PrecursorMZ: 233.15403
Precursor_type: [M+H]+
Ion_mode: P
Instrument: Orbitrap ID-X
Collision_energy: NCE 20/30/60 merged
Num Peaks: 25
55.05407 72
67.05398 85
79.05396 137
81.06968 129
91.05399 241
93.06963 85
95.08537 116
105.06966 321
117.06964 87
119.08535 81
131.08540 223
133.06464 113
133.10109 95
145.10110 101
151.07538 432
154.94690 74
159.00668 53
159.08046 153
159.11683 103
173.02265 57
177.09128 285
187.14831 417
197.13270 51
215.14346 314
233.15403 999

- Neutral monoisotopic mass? 232.1463
- Fragmentation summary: 215.14346 C15H19O+; 187.14831 C14H19+; 177.09128 C11H13O2+; 151.07538 C9H11O2+; 105.06966 C8H9+
- Empirical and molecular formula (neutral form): C15H20O2
- Chemical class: Terpene lactones
- Predicted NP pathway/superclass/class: Terpenoids; Sesquiterpenoids; Eudesmane sesquiterpenoids
- Key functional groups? lactone
- Write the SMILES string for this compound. C=C1CCCC2(C)CC3OC(=O)C(C)=C3CC12
- Which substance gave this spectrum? Atractylenolide II
- What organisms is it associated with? Atractylodes macrocephala, Atractylodes lancea, Chloranthus spicatus, among others
